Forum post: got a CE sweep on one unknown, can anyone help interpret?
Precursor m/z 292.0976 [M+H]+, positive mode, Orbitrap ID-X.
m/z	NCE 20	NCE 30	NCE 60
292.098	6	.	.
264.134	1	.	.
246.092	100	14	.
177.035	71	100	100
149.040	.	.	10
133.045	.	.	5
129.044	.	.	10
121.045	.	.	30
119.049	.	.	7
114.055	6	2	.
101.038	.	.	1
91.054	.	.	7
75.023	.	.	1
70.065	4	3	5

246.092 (C14H13FNO2+) dominates at low energy and 177.035 (C10H6FO2+) at high energy.
fragments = 246.092 C14H13FNO2+, 177.035 C10H6FO2+, 121.045 C8H6F+
formula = C15H14FNO4
smiles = Cc1c(C(=O)N2CCCC2C(=O)O)oc2c(F)cccc12
